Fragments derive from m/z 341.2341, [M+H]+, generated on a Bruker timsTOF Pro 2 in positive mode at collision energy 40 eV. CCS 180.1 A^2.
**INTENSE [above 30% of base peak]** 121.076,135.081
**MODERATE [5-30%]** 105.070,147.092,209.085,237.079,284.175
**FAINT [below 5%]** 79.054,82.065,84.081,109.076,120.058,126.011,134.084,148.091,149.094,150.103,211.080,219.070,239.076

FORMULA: C20H28N4O
GROUPS: methoxy; secondary amine; tertiary amine; aniline nitrogen; benzene ring; pyridine; piperazine
SMILES: COc1ccc(C(C)NCc2ccnc(N3CCN(C)CC3)c2)cc1
NAME: [1-(4-methoxyphenyl)ethyl]({[2-(4-methylpiperazin-1-yl)pyridin-4-yl]methyl})amine
